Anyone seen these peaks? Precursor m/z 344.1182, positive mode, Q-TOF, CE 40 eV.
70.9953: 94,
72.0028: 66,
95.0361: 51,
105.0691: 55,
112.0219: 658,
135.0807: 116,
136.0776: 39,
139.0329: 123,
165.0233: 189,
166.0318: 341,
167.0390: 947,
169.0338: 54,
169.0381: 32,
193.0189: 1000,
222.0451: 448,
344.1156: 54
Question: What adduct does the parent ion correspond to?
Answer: [M+H]+
Question: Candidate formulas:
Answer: C24H13N3 (-0.1 ppm), C16H17N5O2S (+1.8 ppm), C13H21ClF3N3S (+3.6 ppm), C16H22FNO2S2 (+9.7 ppm); 71 CHNOPSFCl formulas within 10 ppm
Question: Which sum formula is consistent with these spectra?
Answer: C16H17N5O2S
Question: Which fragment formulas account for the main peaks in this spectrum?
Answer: 222.0451 C8H8N5OS+; 193.0189 C7H5N4OS+; 167.0390 C6H7N4S+; 165.0233 C6H5N4S+; 139.0329 C6H7N2S+; 135.0807 C9H11O+; 105.0691 C8H9+
Question: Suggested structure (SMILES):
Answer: COc1ccccc1CCNC(=O)c1sc(-c2nnc[nH]2)nc1C
